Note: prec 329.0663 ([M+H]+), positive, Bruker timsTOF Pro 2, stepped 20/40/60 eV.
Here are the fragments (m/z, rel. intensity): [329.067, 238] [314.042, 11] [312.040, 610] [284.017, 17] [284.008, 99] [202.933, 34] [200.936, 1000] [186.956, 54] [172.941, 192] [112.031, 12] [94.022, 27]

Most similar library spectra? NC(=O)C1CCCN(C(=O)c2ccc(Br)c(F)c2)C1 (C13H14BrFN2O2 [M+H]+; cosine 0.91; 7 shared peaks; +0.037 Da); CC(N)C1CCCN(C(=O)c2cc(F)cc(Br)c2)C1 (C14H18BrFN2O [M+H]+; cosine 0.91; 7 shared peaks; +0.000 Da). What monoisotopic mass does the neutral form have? 328.0587. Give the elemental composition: C14H18BrFN2O. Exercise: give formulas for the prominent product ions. 312.040 C14H16BrFNO+; 284.008 C12H12BrFNO+; 200.936 C7H3BrFO+; 172.941 C6H3BrF+. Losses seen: H3N (ammonia) to 312.040. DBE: 6. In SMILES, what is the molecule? NCCC1CCCCN1C(=O)c1cc(F)ccc1Br.
